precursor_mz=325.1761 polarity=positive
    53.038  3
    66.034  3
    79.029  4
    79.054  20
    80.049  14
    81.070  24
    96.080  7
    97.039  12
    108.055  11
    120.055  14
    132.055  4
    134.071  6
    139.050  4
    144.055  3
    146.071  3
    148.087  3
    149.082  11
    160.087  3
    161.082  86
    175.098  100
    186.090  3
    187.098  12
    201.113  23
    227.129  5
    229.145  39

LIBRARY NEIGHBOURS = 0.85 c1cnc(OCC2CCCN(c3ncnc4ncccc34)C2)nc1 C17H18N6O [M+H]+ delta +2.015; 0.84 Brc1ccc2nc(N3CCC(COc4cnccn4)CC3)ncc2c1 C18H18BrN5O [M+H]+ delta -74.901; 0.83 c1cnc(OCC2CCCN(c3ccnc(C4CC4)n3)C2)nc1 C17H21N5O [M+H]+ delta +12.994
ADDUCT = [M+H]+
FORMULA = C17H20N6O
GROUPS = piperidine, pyrazole, pyrimidine
SMILES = Cc1cc(N2CCCC(COc3ncccn3)C2)n2nccc2n1
INSTRUMENT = Orbitrap ID-X
COLLISION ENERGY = NCE 60
